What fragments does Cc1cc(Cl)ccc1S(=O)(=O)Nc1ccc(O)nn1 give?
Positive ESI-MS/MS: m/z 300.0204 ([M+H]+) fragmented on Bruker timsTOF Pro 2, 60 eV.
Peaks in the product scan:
m/z 72.9855:7.7 75.0006:2.6 81.0219:2.2 83.0484:2.6 89.0393:91.0(C7H5+) 90.0466:35.0(C7H6+) 99.0000:56.6 111.0433:4.5 115.0550:3.1 125.0159:100.0(C7H6Cl+).
